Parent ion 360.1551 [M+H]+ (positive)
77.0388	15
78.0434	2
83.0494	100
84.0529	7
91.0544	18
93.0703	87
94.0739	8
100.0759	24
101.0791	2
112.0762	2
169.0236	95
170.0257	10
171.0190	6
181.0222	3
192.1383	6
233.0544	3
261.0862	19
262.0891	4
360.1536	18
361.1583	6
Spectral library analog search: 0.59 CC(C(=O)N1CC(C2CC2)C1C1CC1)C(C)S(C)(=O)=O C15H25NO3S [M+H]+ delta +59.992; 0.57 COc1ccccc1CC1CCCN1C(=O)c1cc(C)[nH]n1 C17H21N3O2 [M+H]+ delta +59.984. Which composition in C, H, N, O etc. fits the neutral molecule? C19H22FN3OS. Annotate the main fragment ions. 261.0862 C14H14FN2S+, 192.1383 C12H18NO+, 169.0236 C7H6FN2S+, 100.0759 C5H10NO+, 93.0703 C7H9+, 91.0544 C7H7+, 83.0494 C5H7O+, 77.0388 C6H5+. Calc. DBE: 10. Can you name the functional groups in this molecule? amide; benzene ring; pyrrolidine; thiazole; aryl fluoride. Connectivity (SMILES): CC1(C(=O)NCC23CCC(CC2)N3c2nc3cccc(F)c3s2)CC1. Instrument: Bruker timsTOF Pro 2. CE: 40 eV. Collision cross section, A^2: 182.5.
